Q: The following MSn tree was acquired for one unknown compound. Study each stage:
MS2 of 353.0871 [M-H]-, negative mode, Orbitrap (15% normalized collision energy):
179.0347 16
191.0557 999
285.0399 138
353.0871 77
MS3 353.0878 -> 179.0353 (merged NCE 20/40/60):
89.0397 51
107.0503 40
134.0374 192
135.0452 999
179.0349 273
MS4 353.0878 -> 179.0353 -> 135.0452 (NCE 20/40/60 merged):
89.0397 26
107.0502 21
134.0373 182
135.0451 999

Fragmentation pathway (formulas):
C16H17O9- -(C7H10O5)-> C9H7O4- -(CO2)-> C8H7O2-
Formula	C16H18O9
Class	Alcohols and polyols
Smiles	O=C(C=Cc1ccc(O)c(O)c1)OC1(C(=O)O)CC(O)C(O)C(O)C1
Name	1-Caffeoylquinic acid
Reported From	Morus alba, Cynara cardunculus, Xanthium strumarium
